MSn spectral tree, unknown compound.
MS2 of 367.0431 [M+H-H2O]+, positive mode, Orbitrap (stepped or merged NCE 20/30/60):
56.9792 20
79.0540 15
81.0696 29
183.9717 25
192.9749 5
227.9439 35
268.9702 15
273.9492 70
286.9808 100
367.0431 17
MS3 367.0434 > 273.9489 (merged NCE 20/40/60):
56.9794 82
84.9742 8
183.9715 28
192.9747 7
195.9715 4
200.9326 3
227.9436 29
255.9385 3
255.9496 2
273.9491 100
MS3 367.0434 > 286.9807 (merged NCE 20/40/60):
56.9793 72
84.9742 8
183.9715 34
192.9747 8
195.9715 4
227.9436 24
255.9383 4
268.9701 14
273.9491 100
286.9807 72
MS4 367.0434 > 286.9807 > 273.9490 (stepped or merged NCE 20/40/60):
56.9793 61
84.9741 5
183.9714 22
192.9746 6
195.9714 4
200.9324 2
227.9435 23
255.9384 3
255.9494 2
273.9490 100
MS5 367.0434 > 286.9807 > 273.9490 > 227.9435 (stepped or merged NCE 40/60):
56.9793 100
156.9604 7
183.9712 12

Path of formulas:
C17H17Cl2N2OS+ -(C6H8)-> C11H9Cl2N2OS+
Top-ranked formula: C17H18Cl2N2O2S
Identify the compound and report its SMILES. c1sc(-c2ccc(Cl)cc2Cl)nc1C(=O)N(C)CC1(O)CCCC1
